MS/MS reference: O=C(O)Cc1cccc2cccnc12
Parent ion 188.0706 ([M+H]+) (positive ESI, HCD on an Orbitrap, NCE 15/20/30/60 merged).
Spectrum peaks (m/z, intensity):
n	mass	Relative intensity	Annotation
1	115.0541	28
2	116.0494	3
3	134.0600	6
4	141.0573	20	C10H7N+
5	142.0651	98	C10H8N+
6	160.0757	59	C10H10NO+
7	170.0600	100	C11H8NO+
8	188.0706	62	C11H10NO2+
